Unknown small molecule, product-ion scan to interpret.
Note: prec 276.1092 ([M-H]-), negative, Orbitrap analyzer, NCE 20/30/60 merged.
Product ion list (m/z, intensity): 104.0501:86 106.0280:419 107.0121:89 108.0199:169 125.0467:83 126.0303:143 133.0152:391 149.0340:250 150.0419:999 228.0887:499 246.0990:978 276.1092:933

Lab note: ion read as [M-H]-, so M = 276.1092 + 1.0073 = 277.1165 Da.
We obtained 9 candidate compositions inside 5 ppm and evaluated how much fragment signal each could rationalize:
C7H16ClN9O -0.6 ppm, 27%
C12H23NO2S2 -2.0 ppm, 24%
C12H15N5O3 -3.7 ppm, 100%
Assigning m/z 228.0887 as C11H10N5O- works for C12H15N5O3; the same peak has no subformula in C7H16ClN9O.
Record: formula C12H15N5O3; mass accuracy -3.7 ppm; RDBE 8; chosen by fragment support.
My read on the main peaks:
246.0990 C11H12N5O2-, loss of formaldehyde (CH2O)
228.0887 C11H10N5O-, loss of CH4O2
150.0419 C5H4N5O-, loss of C7H10O2
149.0340 C5H3N5O-, loss of C7H11O2
133.0152 C5HN4O-, loss of C7H13NO2
106.0280 C4H2N4-, loss of C8H12NO3
Explained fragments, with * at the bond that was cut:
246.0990 *C1C(=C)C(n2cnc3c(=O)nc(N)[nH]c32)CC1O
228.0887 *C1CC(n2cnc3c(=O)nc(N)[nH]c32)C(=C)C1*
150.0419 *n1cnc2c(=O)nc(N)[nH]c21
149.0340 *n1cnc2c(=O)nc(N)[nH]c21
Final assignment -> Entecavir, C12H15N5O3, C=C1C(CO)C(O)CC1n1cnc2c(=O)nc(N)[nH]c21
How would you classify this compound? Nucleosides, nucleotides, and analogues / Nucleoside and nucleotide analogues
